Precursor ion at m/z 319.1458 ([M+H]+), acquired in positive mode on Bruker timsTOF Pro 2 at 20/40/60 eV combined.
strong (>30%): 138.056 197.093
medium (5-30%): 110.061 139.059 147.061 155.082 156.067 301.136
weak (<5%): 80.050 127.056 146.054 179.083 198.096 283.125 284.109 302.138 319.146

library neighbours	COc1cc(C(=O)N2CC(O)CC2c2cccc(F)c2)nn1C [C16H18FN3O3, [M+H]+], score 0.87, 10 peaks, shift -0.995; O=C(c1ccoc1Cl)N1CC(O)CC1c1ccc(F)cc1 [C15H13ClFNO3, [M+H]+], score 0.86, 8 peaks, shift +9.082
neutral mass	318.1380
formula	C17H19FN2O3
smiles	CCCc1nc(C(=O)N2CC(O)CC2c2cccc(F)c2)co1
